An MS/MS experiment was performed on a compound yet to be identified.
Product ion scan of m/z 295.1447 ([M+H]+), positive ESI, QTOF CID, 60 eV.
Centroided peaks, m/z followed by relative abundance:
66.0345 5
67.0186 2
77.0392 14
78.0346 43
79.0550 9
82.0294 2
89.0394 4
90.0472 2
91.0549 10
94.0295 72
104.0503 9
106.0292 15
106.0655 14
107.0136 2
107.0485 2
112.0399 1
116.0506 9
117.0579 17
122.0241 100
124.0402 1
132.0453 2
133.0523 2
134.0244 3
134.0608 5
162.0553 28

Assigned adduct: [M+H]+. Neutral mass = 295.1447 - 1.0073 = 294.1374 Da.
Mass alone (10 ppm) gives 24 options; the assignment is C18H18N2O2, error +2.0 ppm, RDBE 11.
Fragment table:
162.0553 C9H8NO2+, loss of C9H11N
122.0241 C6H4NO2+, loss of C12H15N
117.0579 C8H7N+, loss of C10H12NO2
106.0292 C6H4NO+, loss of C12H15NO
94.0295 C5H4NO+, loss of C13H15NO
78.0346 C5H4N+, loss of C13H15NO2
77.0392 C6H5+, loss of C12H14N2O2; phenyl
Substructures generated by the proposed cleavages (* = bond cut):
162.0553 *C(=O)c1cccn(C2CC2)c1=O
122.0241 *C(=O)c1cccn(*)c1=O
117.0579 *C1CN(*)c2ccccc21
94.0295 *c1cccn(*)c1=O
Our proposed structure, CC1CN(C(=O)c2cccn(C3CC3)c2=O)c2ccccc21, matches the formula C18H18N2O2.
